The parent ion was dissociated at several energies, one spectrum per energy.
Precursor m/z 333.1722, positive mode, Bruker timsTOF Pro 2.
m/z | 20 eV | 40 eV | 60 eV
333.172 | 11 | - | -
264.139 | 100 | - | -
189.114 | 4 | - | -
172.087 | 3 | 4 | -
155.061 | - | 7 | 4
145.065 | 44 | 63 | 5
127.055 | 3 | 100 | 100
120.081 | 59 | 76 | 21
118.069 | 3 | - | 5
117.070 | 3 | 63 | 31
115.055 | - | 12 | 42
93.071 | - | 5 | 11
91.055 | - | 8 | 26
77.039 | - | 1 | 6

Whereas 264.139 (C18H18NO+) is the most intense fragment under gentle conditions, 127.055 (C10H7+) prevails under harsh ones.
1. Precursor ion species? [M+H]+
2. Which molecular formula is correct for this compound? C20H20N4O
3. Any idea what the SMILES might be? O=C(NCc1ccccc1Cn1cncn1)C1CC1c1ccccc1
